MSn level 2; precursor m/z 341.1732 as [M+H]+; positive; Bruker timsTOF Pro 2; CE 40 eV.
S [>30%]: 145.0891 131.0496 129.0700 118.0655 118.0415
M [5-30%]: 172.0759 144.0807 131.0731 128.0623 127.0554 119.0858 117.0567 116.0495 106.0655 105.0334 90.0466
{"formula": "C17H20N6O2", "smiles": "O=C(NC1CC1)c1ccc(CN(C(=O)Cn2cnnn2)C2CC2)cc1"}
